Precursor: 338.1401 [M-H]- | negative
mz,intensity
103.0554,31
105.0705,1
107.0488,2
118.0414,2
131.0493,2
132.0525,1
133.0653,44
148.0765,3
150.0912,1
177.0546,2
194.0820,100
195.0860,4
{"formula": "C20H21NO4", "fragments": "194.0820 C10H12NO3-; 148.0765 C9H10NO-; 133.0653 C9H9O-; 103.0554 C8H7-", "smiles": "COc1cccc(C(CC(=O)O)NC(=O)C2CCc3ccccc32)c1", "instrument": "Bruker timsTOF Pro 2", "collision_energy": "40 eV", "ccs": "184.5"}
